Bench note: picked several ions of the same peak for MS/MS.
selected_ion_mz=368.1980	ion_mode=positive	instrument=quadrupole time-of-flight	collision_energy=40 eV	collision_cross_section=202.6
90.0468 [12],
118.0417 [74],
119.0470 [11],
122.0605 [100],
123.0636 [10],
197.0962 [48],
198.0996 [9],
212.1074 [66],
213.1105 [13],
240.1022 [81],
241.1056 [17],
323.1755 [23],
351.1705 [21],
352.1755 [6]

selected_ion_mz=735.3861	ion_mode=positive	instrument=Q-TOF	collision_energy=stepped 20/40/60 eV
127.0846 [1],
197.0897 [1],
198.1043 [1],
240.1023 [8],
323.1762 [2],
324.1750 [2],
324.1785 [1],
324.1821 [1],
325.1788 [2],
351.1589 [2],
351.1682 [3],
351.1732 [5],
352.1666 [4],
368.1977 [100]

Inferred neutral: 367.1907 from 368.1980 as [M+H]+, 367.1894 from 735.3861 as [2M+H]+
Give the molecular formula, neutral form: C21H25N3O3. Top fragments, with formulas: from the [2M+H]+ precursor, 368.1977 C21H26N3O3+; 352.1666 C20H22N3O3+; 240.1023 C15H14NO2+. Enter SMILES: COc1ccc(NC(=O)c2ccc(CN3CCCC(C(N)=O)C3)cc2)cc1.
